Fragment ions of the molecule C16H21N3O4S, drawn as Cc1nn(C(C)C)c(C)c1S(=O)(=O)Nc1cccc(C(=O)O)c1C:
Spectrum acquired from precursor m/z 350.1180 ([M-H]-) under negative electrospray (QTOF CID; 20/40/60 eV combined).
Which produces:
77.966[4]  94.054[5]
95.062[17]  105.059[3]
121.054[2]  137.109[56]
158.016[4]  174.034[6]
201.071[51]  216.082[22]
264.082[23]  306.129[15]
350.119[100]
Collision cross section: 176.8
